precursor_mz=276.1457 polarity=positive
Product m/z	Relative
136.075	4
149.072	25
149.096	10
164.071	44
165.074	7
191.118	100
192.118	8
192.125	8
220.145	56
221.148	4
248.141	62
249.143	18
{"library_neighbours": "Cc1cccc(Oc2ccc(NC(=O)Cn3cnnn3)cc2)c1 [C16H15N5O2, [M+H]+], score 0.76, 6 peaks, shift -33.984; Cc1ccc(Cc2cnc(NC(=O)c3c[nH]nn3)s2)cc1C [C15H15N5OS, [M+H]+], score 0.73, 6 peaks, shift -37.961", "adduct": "[M+H]+", "formula": "C13H17N5O2", "fragments": "164.071 C9H10NO2+; 149.096 C10H13O+; 136.075 C8H10NO+", "smiles": "CCCOc1ccc(NC(=O)Cn2cnnn2)c(C)c1", "instrument": "Bruker timsTOF Pro 2", "collision_energy": "20 eV", "ccs": "176.3"}
